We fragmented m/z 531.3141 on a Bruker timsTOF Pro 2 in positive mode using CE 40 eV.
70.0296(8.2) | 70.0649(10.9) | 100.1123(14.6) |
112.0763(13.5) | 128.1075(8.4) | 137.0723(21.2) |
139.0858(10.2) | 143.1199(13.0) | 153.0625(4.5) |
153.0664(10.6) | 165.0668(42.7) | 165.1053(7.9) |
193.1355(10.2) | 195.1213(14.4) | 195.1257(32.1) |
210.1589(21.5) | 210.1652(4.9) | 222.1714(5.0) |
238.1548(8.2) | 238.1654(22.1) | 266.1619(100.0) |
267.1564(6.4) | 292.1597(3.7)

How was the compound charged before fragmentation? [2M+H]+
Monoisotopic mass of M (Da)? 265.1539
Neutral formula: C12H19N5O2
Elemental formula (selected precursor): C24H39N10O4+
Fragment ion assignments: 266.1619 C12H20N5O2+, 238.1654 C11H20N5O+, 195.1257 C9H15N4O+, 137.0723 C7H9N2O+, 100.1123 C6H14N+
Candidate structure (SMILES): CC(C)CN1CCN(C(=O)c2c[nH]nn2)C(C)C1=O
